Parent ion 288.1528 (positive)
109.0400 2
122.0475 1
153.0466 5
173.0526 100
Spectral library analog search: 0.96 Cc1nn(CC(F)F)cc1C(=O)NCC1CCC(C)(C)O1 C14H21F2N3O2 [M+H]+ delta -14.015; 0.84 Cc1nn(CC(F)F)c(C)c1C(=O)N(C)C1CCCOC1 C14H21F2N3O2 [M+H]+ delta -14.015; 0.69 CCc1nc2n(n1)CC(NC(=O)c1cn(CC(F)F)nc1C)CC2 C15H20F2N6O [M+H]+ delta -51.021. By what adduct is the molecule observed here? [M+H]+. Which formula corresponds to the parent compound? C13H19F2N3O2. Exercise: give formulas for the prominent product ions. 173.0526 C7H7F2N2O+. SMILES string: Cc1nn(CC(F)F)cc1C(=O)N(C)C1CCCC1O. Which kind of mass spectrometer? Bruker timsTOF Pro 2. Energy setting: 40 eV. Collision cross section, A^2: 165.0.
